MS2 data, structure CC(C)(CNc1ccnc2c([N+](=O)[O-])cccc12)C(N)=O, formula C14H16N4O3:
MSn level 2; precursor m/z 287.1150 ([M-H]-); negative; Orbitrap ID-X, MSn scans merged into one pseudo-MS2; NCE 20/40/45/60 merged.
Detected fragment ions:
Major [over 30%] at m/z 287.114.
Moderate [5 to 30%] at m/z 188.046,158.049,86.061,142.054,242.093.
Minor [up to 5%] at m/z 269.104,202.062,201.054,45.993.
